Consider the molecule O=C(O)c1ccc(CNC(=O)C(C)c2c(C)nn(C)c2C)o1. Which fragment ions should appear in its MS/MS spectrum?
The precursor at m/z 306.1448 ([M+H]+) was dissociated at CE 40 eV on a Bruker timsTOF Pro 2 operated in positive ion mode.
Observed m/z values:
(79.019, 10) C5H3O+, (81.034, 4) C5H5O+, (82.066, 3) C5H8N+, (97.029, 13) C5H5O2+, (109.029, 5) C6H5O2+, (111.092, 2) C6H11N2+, (123.092, 2) C7H11N2+, (125.024, 51) C6H5O3+, (135.092, 4) C8H11N2+, (137.108, 100) C8H13N2+, (182.130, 4) C9H16N3O+
Collision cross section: 163.5
